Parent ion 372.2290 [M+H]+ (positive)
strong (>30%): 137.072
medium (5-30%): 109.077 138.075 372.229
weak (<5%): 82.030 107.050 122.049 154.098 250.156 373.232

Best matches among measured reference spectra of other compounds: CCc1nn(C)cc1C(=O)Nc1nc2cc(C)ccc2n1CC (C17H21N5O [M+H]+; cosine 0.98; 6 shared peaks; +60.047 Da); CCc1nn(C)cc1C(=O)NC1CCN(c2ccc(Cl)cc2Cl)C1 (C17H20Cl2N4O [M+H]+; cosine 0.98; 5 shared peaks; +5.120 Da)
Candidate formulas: C21H29N3O3 (+2.2 ppm), C15H31F2N3O5 (-3.9 ppm), C21H29F4N (-5.1 ppm), C11H33N9OS2 (-8.7 ppm), C13H30FN5O6 (+10.0 ppm); 43 CHNOPSFCl formulas within 10 ppm
What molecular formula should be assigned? C21H29N3O3
Structural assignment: CCOc1ccc(C2(CNC(=O)c3cn(C)nc3CC)CCOCC2)cc1
Instrument: Bruker timsTOF Pro 2
CE: stepped 20/40/60 eV
Collision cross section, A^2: 194.5
